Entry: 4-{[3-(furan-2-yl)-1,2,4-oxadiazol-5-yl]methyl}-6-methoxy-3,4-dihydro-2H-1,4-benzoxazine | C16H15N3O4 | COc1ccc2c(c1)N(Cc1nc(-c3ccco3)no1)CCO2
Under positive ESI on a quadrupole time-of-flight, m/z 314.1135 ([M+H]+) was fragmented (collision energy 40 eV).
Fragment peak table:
Ion m/z = 94.0288,95.0492,121.0646,123.0443,135.0321,136.0755,137.0603,138.0570,150.0554,163.0636,165.0752,166.0843,178.0867,193.0977
abundance = 4,3,2,8,14,3,11,4,70,6,13,3,100,5
Ion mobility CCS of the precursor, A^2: 169.7
